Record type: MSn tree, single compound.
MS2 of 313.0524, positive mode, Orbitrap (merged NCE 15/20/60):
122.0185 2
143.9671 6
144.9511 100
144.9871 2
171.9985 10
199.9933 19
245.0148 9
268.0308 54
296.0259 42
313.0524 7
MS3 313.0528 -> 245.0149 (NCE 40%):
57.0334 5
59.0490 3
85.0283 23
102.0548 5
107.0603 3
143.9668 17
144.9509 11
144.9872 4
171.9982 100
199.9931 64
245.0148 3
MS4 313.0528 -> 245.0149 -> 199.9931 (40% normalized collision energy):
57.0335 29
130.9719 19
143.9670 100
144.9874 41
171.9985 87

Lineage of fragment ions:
C12H14ClN4O2S+ -(C3H4N2)-> C9H10ClN2O2S+ -(CH3NO)-> C8H7ClNOS+
Question: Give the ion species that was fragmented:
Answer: [M+H]+
Question: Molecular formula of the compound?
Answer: C12H13ClN4O2S
Question: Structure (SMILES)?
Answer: Clc1cscc1C(=O)NC(C)(Cn1cccn1)C(N)=O
Question: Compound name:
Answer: 2-[(4-chlorothiophen-3-yl)formamido]-2-methyl-3-(1H-pyrazol-1-yl)propanamide
